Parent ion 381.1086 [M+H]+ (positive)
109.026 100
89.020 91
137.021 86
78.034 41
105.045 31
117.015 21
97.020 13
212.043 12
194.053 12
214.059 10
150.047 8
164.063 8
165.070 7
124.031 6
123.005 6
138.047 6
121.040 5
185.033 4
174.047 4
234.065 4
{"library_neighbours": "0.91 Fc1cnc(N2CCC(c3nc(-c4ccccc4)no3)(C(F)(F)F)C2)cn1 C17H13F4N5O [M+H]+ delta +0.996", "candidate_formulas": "C16H12F4N6O (+1.2 ppm), C15H23Cl2FN4S (+2.3 ppm), C9H23F2N6O2PS2 (-4.3 ppm), C11H19F3N2O9 (-7.7 ppm); 165 CHNOPSFCl formulas within 10 ppm", "formula": "C16H12F4N6O", "smiles": "Fc1cnc(N2CCC(c3nc(-c4ccccn4)no3)(C(F)(F)F)C2)cn1", "name": "2-fluoro-5-{3-[3-(pyridin-2-yl)-1,2,4-oxadiazol-5-yl]-3-(trifluoromethyl)pyrrolidin-1-yl}pyrazine", "instrument": "Bruker timsTOF Pro 2", "collision_energy": "60 eV", "ccs": "172.3"}
